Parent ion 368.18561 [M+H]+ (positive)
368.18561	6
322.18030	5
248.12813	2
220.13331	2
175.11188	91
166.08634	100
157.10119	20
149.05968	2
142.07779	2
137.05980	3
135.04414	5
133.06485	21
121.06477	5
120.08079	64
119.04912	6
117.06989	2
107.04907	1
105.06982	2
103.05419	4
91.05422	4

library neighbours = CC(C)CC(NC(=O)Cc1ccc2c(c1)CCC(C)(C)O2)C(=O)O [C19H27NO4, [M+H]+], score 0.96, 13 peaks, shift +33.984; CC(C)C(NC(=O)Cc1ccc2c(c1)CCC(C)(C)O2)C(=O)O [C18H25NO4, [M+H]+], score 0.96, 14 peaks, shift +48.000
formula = C22H25NO4
rdbe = 11
class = Carboxylic acids and derivatives
smiles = CC1(C)CCc2cc(CC(=O)NC(Cc3ccccc3)C(=O)O)ccc2O1
instrument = Orbitrap ID-X
collision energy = NCE 20/30/60 merged
